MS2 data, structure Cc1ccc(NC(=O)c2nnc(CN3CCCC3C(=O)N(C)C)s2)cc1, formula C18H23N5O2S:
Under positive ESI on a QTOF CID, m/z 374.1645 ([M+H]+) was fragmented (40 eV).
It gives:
{"masses": [301.1117, 160.0762, 155.1184, 146.0604, 135.0266, 109.0763, 82.0651], "heights": [0.17, 0.02, 0.47, 0.05, 0.05, 0.03, 1.00], "ion": ["C15H17N4OS+", "", "C8H15N2O+", "", "", "C6H9N2+", "C5H8N+"]}
